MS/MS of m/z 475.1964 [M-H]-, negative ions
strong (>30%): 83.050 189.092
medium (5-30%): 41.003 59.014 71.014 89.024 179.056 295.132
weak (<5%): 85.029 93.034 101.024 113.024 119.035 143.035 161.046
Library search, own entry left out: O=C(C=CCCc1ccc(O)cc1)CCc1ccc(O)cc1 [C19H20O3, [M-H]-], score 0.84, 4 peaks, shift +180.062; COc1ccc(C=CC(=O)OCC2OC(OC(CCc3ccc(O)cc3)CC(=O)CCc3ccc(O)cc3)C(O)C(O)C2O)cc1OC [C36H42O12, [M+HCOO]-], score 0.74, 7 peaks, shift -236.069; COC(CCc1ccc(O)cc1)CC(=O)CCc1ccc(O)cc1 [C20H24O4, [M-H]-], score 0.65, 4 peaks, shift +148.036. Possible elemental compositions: C22H24N10O3 (+0.8 ppm), C19H30F6N4OS (-1.6 ppm), C25H32O9 (-2.0 ppm), C18H38ClN2O8P (-3.7 ppm), C18H29F5N4O5 (-4.5 ppm); 121 CHNOPSFCl formulas within 5 ppm. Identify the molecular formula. C25H32O9. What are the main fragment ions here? 189.092 C12H13O2-; 83.050 C5H7O-; 59.014 C2H3O2-. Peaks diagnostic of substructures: 113.024 = hexuronic-acid or hexose ring fragment; 59.014 = acetate or sugar cross-ring ion. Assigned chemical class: Linear diarylheptanoids. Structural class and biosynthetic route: Shikimates and Phenylpropanoids / Diarylheptanoids / Linear diarylheptanoids. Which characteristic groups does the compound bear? ketone, phenol, alcohol, glycoside, benzene ring. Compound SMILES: O=C(CCc1ccc(O)cc1)CC(CCc1ccc(O)cc1)OC1OC(CO)C(O)C(O)C1O. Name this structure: 1,7-bis(4-hydroxyphenyl)-5-[(2R,3R,4S,5S,6R)-3,4,5-trihydroxy-6-(hydroxymethyl)oxan-2-yl]oxyheptan-3-one. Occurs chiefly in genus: Betula. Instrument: Orbitrap ID-X, MSn scans merged into one pseudo-MS2. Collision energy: NCE 15/20/40/60 merged.
